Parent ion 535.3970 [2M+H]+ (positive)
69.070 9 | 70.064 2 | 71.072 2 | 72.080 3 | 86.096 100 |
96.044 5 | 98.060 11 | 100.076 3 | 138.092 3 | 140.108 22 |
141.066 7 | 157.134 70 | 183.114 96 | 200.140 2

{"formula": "C14H25N3O2", "smiles": "C1C(CNC(=O)NC2CC2(C)C)CC(=O)N1CCC", "name": "3-(2,2-dimethylcyclopropyl)-1-[(5-oxo-1-propylpyrrolidin-3-yl)methyl]urea", "instrument": "Bruker timsTOF Pro 2", "collision_energy": "60 eV", "ccs": "233.9"}
